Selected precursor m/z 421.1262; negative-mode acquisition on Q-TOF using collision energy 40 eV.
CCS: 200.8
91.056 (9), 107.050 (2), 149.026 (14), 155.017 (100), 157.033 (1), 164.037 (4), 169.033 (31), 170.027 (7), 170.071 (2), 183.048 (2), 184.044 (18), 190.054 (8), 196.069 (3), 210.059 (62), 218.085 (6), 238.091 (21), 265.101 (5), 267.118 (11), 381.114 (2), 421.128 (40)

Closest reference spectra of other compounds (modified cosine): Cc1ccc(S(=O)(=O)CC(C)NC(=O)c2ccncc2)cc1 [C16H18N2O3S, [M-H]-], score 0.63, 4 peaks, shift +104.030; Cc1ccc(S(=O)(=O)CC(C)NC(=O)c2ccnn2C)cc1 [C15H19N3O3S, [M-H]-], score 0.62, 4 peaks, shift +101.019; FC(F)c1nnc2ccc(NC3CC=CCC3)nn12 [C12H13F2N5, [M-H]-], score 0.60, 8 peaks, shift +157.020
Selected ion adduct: [M-H]-
Exact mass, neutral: 422.1337
Q: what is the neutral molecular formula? C18H20F2N6O2S
Give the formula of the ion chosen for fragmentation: C18H19F2N6O2S-
What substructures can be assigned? sulfonamide; benzene ring; piperidine
What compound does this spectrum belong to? N-[3-(difluoromethyl)-[1,2,4]triazolo[4,3-b]pyridazin-6-yl]-1-(4-methylbenzenesulfonyl)piperidin-4-amine
Propose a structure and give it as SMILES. Cc1ccc(S(=O)(=O)N2CCC(Nc3ccc4nnc(C(F)F)n4n3)CC2)cc1
